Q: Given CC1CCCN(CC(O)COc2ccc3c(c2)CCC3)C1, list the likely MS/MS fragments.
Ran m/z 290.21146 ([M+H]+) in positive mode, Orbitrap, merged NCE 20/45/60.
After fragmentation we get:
strong (>30%): 112.11189 [C7H14N+] 290.21183 [C18H28NO2+]
medium (5-30%): 69.06961 [C5H9+] 98.09622 [C6H12N+] 138.12766 [C9H16N+] 156.13828 [C9H18NO+] 173.09625 [C12H13O+]
weak (<5%): 55.05404 [C4H7+] 58.06492 [C3H8N+] 70.06486 [C4H8N+] 84.08053 [C5H10N+] 91.05394 [C7H7+] 117.06968 [C9H9+] 119.08535 [C9H11+] 124.11188 [C8H14N+] 126.12766 [C8H16N+] 140.14324 [C9H18N+] 145.10112 [C11H13+] 147.08038 [C10H11O+]
